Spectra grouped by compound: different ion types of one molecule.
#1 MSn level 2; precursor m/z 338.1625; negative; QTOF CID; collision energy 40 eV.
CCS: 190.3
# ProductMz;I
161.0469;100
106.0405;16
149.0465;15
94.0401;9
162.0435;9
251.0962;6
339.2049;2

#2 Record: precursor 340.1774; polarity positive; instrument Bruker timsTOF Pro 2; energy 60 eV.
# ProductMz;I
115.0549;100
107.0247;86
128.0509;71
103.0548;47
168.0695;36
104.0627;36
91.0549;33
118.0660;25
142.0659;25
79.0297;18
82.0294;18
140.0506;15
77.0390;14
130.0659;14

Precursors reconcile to 339.1698 from 338.1625 as [M-H]-; 339.1701 from 340.1774 as [M+H]+.
{"formula": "C18H21N5O2", "fragments": "from the [M+H]+ precursor, 128.0509 C9H6N+; 115.0549 C9H7+; 104.0627 C8H8+; 103.0548 C8H7+; 91.0549 C7H7+", "smiles": "Cc1noc2ncnc(NCC(c3ccccc3)N3CCOCC3)c12"}
